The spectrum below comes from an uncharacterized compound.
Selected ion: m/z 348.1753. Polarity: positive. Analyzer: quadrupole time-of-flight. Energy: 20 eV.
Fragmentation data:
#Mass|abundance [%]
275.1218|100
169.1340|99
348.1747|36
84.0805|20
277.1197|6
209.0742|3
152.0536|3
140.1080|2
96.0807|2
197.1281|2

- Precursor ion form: [M+H]+
- Determine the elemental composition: C18H25N3O2S
- Top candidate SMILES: CCNC(=O)C1(NCC(=O)N2CCSc3ccccc32)CCCC1
